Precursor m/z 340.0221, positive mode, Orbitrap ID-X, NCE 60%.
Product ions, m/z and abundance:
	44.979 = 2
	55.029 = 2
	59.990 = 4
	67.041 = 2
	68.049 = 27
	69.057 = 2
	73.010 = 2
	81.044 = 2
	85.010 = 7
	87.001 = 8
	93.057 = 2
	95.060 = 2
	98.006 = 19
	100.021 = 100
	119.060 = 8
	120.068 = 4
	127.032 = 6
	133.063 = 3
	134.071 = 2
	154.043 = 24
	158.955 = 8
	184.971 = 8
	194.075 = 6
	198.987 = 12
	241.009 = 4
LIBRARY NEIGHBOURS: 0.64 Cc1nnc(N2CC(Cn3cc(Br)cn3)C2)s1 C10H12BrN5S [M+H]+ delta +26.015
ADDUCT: [M+H]+
NEUTRAL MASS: 339.0153
FORMULA: C12H14BrN5S
PRECURSOR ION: C12H15BrN5S+
GROUPS: pyrazole; aryl bromide
SMILES: n1sc(N2CC(Cn3cc(Br)cn3)C2)nc1C1CC1
NAME: 5-{3-[(4-bromo-1H-pyrazol-1-yl)methyl]azetidin-1-yl}-3-cyclopropyl-1,2,4-thiadiazole
